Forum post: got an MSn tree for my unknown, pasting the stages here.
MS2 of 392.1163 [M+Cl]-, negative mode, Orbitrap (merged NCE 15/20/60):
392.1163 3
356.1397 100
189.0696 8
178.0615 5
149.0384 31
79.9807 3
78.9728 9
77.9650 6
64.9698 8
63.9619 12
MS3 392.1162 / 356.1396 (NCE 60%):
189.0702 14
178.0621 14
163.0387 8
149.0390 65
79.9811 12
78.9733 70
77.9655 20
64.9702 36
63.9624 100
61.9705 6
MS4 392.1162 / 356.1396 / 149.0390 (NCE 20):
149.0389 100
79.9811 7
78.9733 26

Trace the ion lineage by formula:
C14H23ClN5O4S-, minus ClH gives C14H22N5O4S-, minus C10H13N3O2 gives C4H9N2O2S-
Question: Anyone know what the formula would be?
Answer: C14H23N5O4S
Question: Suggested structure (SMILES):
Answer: Cn1c(N2CCC(NS(=O)(=O)N3CCCC3)C2)cc(=O)n(C)c1=O
